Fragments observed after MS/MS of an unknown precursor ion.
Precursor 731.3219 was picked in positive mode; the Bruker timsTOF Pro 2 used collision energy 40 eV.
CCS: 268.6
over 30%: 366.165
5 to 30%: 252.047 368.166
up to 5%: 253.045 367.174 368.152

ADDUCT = [2M+H]+
FORMULA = C21H23N3OS
SMILES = CCN1CCN(C(=O)c2ccccc2SCc2ccc(C#N)cc2)CC1
